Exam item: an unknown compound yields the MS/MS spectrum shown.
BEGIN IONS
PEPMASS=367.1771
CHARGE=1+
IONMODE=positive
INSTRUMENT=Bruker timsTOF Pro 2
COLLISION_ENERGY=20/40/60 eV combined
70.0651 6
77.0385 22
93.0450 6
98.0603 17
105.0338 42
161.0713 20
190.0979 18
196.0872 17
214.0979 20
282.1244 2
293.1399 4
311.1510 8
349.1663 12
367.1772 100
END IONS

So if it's [M+H]+, the molecule itself is 367.1771 - 1.0073 = 366.1698 Da.
Q: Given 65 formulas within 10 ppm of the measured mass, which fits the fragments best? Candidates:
C13H22N10OS -0.1 ppm, 100%
C20H22N4O3 +1.7 ppm, 100%
C18H27N2O4P -2.8 ppm, 100%
C19H27ClN2O3 -3.3 ppm, 100%
C14H23N8O2P +4.5 ppm, 100%
Tied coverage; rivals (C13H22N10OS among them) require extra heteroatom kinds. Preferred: C20H22N4O3, +1.7 ppm, RDBE 12.
Explaining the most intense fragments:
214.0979 C12H12N3O+, loss of C8H11NO2
196.0872 C12H10N3+, loss of C8H13NO3
190.0979 C10H12N3O+, loss of C10H11NO2
161.0713 C9H9N2O+, loss of C11H14N2O2
105.0338 C7H5O+, loss of C13H18N4O2; benzoyl
98.0603 C5H8NO+, loss of C15H15N3O2
77.0385 C6H5+, loss of C14H18N4O3; phenyl
In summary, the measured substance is C(=O)(Nc1ccc(NC(=O)C2CCN(C(=O)CC)C2)cn1)c1ccccc1, of composition C20H22N4O3.
